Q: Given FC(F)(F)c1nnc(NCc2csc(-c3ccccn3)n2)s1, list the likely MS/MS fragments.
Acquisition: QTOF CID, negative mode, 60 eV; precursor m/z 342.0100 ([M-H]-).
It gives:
strong, 30-100% | 109.0022 138.9717 161.0172 [C8H5N2S-]
medium, 5-30% | 71.9795 81.9761 [C3NS-] 88.9739 186.0143
weak, 0-5% | 68.9963 [CF3-] 83.9917 [C3H2NS-] 109.9988 144.0580 166.9739
Ion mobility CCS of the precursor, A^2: 176.1
